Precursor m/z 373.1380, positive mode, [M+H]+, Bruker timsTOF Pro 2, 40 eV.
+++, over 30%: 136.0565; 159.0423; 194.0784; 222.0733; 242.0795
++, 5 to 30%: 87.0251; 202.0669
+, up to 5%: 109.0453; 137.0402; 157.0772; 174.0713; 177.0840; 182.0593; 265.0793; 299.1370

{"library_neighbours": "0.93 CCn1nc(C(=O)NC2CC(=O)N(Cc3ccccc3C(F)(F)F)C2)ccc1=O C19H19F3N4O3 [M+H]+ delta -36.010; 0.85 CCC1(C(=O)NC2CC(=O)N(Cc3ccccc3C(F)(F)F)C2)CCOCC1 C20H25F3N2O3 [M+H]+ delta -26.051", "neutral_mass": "372.1297", "formula": "C17H19F3N2O4", "fragments": "299.1370 C15H18F3N2O+; 242.0795 C12H11F3NO+; 159.0423 C8H6F3+", "groups": "carboxylic acid, amide, lactam, benzene ring, trifluoromethyl", "smiles": "CC(C)(C(=O)O)C(=O)NC1CC(=O)N(Cc2ccccc2C(F)(F)F)C1", "name": "2,2-dimethyl-2-[(5-oxo-1-{[2-(trifluoromethyl)phenyl]methyl}pyrrolidin-3-yl)carbamoyl]acetic acid"}
